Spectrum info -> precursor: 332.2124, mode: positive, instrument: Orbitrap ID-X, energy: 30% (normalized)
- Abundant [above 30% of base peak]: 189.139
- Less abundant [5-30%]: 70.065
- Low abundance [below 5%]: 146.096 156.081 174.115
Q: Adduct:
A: [M+H]+
Q: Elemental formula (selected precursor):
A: C22H26N3+
Q: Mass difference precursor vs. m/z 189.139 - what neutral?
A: C10H9N
Q: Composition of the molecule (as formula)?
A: C22H25N3
Q: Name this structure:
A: Centhaquine
Q: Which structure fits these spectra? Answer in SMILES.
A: Cc1cccc(N2CCN(CCc3ccc4ccccc4n3)CC2)c1
